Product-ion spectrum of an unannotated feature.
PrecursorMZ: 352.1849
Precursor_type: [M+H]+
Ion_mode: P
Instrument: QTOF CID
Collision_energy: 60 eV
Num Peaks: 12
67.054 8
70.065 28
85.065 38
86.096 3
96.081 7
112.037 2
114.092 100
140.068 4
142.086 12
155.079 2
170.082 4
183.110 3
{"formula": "C15H24F3N3O3", "smiles": "O=C(CN1CCCCC(O)C1=O)N1CCCN(CC(F)(F)F)CC1"}
